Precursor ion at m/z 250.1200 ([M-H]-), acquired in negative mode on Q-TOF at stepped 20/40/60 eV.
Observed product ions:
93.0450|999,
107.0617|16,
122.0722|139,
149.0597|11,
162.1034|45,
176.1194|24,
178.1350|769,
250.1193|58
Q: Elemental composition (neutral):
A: C12H17N3O3
Q: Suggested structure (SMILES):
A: C(=O)(c1ccnc(C)n1)N(CC(=O)O)C(C)CC
Q: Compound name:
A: 2-[N-(butan-2-yl)-1-(2-methylpyrimidin-4-yl)formamido]acetic acid
